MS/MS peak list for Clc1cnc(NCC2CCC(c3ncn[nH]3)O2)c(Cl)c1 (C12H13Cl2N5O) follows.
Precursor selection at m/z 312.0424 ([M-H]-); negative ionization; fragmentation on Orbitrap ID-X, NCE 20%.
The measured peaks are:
strong (>30%): 108.0570 [C5H6N3-] 312.0441 [C12H12Cl2N5O-]
medium (5-30%): 160.9683 [C5H3Cl2N2-] 202.9792 [C7H5Cl2N2O-]
weak (<5%): 294.0334 [C12H10Cl2N5-]
